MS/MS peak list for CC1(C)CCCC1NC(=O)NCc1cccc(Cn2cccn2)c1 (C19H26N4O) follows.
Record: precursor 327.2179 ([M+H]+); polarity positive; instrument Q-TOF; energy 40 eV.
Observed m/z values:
LARGE (>30%)	120.082 [C8H10N+], 171.092 [C11H11N2+]
MEDIUM (5-30%)	95.086 [C7H11+], 97.102 [C7H13+], 105.071 [C8H9+], 112.113 [C7H14N+], 144.081, 146.061 [C9H8NO+], 156.069 [C10H8N2+], 163.087 [C9H11N2O+]
SMALL (<5%)	91.055 [C7H7+], 170.085 [C11H10N2+]
Collision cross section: 180.4
